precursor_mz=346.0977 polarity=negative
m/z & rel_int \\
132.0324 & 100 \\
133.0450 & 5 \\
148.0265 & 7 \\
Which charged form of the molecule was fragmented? [M-H]-. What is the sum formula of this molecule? C15H17N5O3S. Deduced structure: O=S(=O)(NCC1CCn2ccnc2C1)c1ccc2[nH]c(=O)[nH]c2c1. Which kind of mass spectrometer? Bruker timsTOF Pro 2. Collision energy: 60 eV. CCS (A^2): 190.4.
